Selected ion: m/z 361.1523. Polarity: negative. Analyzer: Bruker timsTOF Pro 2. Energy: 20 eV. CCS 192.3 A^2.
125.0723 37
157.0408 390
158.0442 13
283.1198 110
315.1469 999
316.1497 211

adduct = [M+HCOO]-
formula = C16H20N4O3
precursor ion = C17H21N4O5-
groups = methoxy, nitrile, urea, carbamate, benzene ring, piperidine
smiles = COC(=O)N1CCCC(NC(=O)NCc2ccc(C#N)cc2)C1
